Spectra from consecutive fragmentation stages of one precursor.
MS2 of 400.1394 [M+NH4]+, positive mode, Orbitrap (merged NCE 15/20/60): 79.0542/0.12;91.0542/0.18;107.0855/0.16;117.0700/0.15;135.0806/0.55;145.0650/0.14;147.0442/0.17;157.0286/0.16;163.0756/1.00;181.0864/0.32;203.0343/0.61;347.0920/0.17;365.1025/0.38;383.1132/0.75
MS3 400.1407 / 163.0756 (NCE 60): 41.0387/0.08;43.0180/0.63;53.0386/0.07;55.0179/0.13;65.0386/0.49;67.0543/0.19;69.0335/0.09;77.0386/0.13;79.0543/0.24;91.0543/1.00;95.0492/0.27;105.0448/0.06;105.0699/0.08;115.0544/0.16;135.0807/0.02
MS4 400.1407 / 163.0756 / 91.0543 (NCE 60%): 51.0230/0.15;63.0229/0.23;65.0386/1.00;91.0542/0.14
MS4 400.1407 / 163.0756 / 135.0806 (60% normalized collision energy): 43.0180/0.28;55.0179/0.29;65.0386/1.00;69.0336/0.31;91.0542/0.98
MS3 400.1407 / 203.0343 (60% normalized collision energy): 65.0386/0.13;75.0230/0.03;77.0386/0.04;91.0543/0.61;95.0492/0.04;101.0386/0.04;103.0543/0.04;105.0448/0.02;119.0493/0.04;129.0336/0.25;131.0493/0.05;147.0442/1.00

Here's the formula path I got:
C21H22NO7+, minus C11H11NO5 gives C10H11O2+, minus C3H4O2 gives C7H7+
C21H22NO7+, minus C11H11NO5 gives C10H11O2+, minus CO gives C9H11O+
C21H22NO7+, minus C10H15NO3 gives C11H7O4+
Molecular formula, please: C21H18O7. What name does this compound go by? 2',3'-Epoxyindicolactone. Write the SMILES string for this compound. CC1=CC(CC2(C)OC2COc2c3occc3cc3ccc(=O)oc23)OC1=O.
